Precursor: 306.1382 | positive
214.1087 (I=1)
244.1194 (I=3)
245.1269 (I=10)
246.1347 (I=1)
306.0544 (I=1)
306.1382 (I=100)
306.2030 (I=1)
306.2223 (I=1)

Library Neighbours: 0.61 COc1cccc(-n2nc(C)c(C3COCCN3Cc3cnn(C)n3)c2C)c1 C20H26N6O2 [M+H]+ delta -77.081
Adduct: [M+H]+
Candidate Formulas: C14H19N5OS (-0.4 ppm), C14H25ClNO2P (-0.7 ppm), C13H21ClFN3O2 (+1.0 ppm), C10H22ClF2N3O3 (-2.8 ppm), C9H14F3N9 (-4.9 ppm); 15 CHNOPSFCl formulas within 5 ppm
Formula: C14H19N5OS
Name: 6-[1-(ethylsulfanyl)ethyl]-N-(2-methoxyphenyl)-1,3,5-triazine-2,4-diamine
Smiles: CCSC(C)c1nc(N)nc(Nc2ccccc2OC)n1
Instrument: Orbitrap ID-X
Collision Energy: 20% (normalized)
